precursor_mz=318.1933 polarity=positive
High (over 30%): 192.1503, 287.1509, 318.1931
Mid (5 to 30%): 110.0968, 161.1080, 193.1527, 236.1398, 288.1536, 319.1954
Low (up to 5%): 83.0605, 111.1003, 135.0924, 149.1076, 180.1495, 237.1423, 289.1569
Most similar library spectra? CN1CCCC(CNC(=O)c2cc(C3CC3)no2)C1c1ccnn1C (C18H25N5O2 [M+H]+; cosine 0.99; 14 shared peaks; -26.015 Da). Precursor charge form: [M+K]+. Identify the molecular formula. C16H29N3O. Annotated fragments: 287.1509 C15H24KN2O+, 192.1503 C11H18N3+, 110.0968 C7H12N+. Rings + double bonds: 4. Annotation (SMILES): C12CCC(C1)C(NC1CCN(CC(=O)NC)CC1)CC2. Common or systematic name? 2-[4-({bicyclo[3.2.1]octan-2-yl}amino)piperidin-1-yl]-N-methylacetamide. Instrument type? Bruker timsTOF Pro 2. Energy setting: 20 eV. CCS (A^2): 178.9.
